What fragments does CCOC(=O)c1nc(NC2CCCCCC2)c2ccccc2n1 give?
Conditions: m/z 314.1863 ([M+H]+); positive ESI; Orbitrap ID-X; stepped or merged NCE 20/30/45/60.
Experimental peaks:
major, 30-100% | 98.0959 [C6H12N+] 105.0694 144.0556 [C8H6N3+] 162.0661 [C8H8N3O+] 258.1601 [C15H20N3O+] 314.1863 [C18H24N3O2+]
moderate, 5-30% | 55.0540 [C4H7+] 79.0537 [C6H7+] 81.0695 [C6H9+] 111.0549 146.0712 [C8H8N3+] 150.0909 165.1019 177.0661 182.1285 210.1234 218.0922 [C11H12N3O2+] 218.1287 [C12H16N3O+] 230.1540 242.1654 [C15H20N3+]
